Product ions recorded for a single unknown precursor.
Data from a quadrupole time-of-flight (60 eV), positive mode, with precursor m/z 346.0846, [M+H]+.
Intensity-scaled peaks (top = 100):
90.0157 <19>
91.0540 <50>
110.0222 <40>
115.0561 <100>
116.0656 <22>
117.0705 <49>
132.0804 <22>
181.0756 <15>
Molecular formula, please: C14H14F3N3O2S
SMILES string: O=S(=O)(NCC1Cc2ccccc21)c1cnn(CC(F)(F)F)c1
Known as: N-({bicyclo[4.2.0]octa-1,3,5-trien-7-yl}methyl)-1-(2,2,2-trifluoroethyl)-1H-pyrazole-4-sulfonamide
